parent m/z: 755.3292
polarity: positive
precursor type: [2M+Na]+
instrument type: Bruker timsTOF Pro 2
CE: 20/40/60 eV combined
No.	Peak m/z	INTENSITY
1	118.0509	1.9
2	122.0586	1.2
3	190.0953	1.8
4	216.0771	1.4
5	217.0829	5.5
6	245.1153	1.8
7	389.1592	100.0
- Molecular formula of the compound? C20H22N4O3
- Which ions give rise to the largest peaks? 389.1592 C20H22N4NaO3+
- Which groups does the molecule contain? amide, benzene ring, pyridine, imidazole
- Top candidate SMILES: Cn1ccnc1C1OCCC1NC(=O)C(C)Oc1cnc2ccccc2c1
